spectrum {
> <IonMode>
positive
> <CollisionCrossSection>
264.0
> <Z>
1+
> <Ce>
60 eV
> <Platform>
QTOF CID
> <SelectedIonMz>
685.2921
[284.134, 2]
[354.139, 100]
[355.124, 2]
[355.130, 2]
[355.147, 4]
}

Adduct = [2M+Na]+
Neutral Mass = 331.1508
Formula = C15H20F3N3O2
Groups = amide, tertiary amine, piperidine, trifluoromethyl
Smiles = C1(NC(=O)c2coc(CC3CC3)n2)CCC(C(F)(F)F)N(C)C1
